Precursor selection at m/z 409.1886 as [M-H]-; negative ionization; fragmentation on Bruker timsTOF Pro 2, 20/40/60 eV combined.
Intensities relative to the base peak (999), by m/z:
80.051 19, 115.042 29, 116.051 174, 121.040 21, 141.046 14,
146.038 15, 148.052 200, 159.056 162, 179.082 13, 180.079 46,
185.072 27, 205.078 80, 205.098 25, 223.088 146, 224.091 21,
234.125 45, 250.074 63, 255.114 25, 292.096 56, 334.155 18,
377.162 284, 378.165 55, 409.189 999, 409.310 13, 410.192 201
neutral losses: CH4O (methanol) to 377.162
formula: C22H26N4O4
smiles: COC1(c2nc(C3CCOCC3)no2)CCN(C(=O)c2cc3ccccc3[nH]2)CC1
